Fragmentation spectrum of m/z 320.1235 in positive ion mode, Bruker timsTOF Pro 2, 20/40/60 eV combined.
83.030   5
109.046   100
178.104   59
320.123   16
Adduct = [M+H]+
Candidate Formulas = C16H18FN3OS (+2.4 ppm), C9H23Cl2N5O3 (-4.9 ppm), C11H13N9O3 (+6.5 ppm); 48 CHNOPSFCl formulas within 10 ppm
Formula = C16H18FN3OS
Fragments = 178.104 C11H13FN+, 109.046 C7H6F+
Smiles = n1cc(C)sc1NC(=O)C1CCCN1Cc1ccc(F)cc1
Name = 1-[(4-fluorophenyl)methyl]-N-(5-methyl-1,3-thiazol-2-yl)pyrrolidine-2-carboxamide
